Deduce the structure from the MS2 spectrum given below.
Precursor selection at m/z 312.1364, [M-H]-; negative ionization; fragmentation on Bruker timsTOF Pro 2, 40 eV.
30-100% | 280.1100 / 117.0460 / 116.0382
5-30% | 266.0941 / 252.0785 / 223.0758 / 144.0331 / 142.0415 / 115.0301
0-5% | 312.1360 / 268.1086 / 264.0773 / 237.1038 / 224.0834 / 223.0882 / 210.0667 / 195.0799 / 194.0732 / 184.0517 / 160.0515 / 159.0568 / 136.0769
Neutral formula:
C17H19N3O3
Proposed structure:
CCc1ccc(C(COC)NC(=O)c2ccc3[nH]cnc3c2)o1
